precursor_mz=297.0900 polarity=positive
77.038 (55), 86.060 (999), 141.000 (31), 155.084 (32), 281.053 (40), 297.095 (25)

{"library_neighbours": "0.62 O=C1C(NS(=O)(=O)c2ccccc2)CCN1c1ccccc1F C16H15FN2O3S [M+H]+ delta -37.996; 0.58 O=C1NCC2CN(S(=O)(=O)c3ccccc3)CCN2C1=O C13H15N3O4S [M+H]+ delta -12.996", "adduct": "[M+H-NH3]+", "formula": "C13H19N3O4S", "precursor_ion": "C13H17N2O4S+", "smiles": "C(=O)(NCCCC(N)=O)NCCS(=O)(=O)c1ccccc1", "instrument": "Bruker timsTOF Pro 2", "collision_energy": "20/40/60 eV combined", "ccs": "162.8"}
